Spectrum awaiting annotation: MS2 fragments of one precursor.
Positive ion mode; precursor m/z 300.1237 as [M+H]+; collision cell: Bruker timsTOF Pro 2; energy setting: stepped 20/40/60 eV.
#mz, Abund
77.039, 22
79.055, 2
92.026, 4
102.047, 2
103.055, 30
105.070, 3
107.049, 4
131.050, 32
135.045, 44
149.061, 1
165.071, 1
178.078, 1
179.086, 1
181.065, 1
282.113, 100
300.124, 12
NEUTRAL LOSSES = H2O (water) to 282.113
FORMULA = C17H17NO4
GROUPS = carboxylic acid, amide, methoxy, benzene ring
SMILES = c1cc(OC)ccc1C(=O)NCCc1cccc(C(=O)O)c1
NAME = 3-{2-[(4-methoxyphenyl)formamido]ethyl}benzoic acid
